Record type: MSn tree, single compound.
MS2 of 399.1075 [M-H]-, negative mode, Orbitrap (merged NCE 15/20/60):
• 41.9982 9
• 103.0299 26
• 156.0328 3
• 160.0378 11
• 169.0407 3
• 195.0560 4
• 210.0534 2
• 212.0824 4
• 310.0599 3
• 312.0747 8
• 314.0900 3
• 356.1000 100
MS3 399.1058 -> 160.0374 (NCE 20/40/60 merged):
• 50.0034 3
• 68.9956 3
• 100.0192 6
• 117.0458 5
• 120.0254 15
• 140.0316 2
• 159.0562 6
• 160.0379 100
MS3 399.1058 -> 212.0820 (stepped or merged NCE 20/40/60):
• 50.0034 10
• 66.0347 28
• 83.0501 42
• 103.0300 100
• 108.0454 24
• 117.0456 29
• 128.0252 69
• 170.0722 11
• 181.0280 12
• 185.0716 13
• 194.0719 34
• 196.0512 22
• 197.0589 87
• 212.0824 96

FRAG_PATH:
C20H14F3N4O2- -(C13H9N3O2)-> C7H5F3N-
C20H14F3N4O2- -(C8H4F3NO)-> C12H10N3O-
So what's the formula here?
C20H15F3N4O2
Compound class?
Benzene and substituted derivatives / Trifluoromethylbenzenes
Putative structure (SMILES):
CC(=O)C1=C(C)N(c2cccc(C(F)(F)F)c2)C(=O)NC1c1ccc(C#N)nc1
